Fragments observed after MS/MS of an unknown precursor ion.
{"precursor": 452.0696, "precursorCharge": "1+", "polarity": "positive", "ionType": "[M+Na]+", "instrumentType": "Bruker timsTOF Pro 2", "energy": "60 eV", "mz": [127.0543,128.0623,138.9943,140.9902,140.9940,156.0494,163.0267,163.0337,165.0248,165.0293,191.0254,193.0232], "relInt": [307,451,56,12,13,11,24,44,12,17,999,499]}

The [M+Na]+ assignment implies a neutral mass of 452.0696 - 22.9892 = 429.0804 Da.
Candidates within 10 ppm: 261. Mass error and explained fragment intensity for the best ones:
C20H14ClF2N5O2 -0.1 ppm, 100%
C22H20ClNO4S +0.5 ppm, 100%
C14H16ClN7O7 +0.9 ppm, 100%
C15H11F4N7O4 -1.1 ppm, 100%
C13H16N7O8P +1.4 ppm, 100%
No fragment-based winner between C22H20ClNO4S and C14H16ClN7O7; C22H20ClNO4S is assigned (+0.5 ppm, RDBE 13).
Subformula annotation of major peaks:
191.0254 C11H8ClO+, loss of C11H12NNaO3S
128.0623 C10H8+, loss of C12H12ClNNaO4S
127.0543 C10H7+, loss of C12H13ClNNaO4S
Substructure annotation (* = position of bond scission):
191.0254 *Cc1ccc(-c2ccc(Cl)cc2)o1
Candidate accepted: c1cc(-c2ccc(CN(C(=O)c3ccccc3)C3CCS(=O)(=O)C3)o2)ccc1Cl, C22H20ClNO4S.
